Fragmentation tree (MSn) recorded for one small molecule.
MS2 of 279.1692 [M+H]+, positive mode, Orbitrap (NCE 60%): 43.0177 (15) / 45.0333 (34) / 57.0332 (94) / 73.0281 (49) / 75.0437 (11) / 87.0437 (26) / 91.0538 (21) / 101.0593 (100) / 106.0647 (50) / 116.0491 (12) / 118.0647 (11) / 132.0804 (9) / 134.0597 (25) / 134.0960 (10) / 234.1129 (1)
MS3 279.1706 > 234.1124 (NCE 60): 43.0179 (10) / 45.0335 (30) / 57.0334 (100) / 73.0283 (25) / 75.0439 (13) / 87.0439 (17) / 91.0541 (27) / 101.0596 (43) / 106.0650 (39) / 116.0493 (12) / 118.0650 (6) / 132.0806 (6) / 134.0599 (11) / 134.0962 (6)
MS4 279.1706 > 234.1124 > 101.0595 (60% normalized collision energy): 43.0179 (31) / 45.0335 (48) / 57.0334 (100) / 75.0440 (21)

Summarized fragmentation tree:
C15H23N2O3+ -(C2H7N)-> C13H16NO3+ -(C8H7NO)-> C5H9O2+
FORMULA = C15H22N2O3
SMILES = CCNCc1ccccc1NC(=O)C1OCCOC1C
